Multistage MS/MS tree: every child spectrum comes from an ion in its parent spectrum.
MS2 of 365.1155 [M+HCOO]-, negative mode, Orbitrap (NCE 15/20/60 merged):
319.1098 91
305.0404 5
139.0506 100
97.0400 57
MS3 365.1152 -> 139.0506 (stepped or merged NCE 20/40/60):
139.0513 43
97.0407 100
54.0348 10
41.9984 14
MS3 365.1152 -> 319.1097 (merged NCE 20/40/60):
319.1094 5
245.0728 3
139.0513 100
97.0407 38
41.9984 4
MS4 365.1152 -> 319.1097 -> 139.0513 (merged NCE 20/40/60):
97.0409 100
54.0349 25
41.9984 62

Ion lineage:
C17H18FN2O6- -(C11H11FO4)-> C6H7N2O2-
C17H18FN2O6- -(CH2O2)-> C16H16FN2O4- -(C10H9FO2)-> C6H7N2O2-
Elemental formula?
C16H17FN2O4
Chemical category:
Benzene and substituted derivatives / Halobenzenes
Elucidated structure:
COC(=O)C1C(c2cccc(F)c2)c2c([nH][nH]c2=O)CC1(C)O
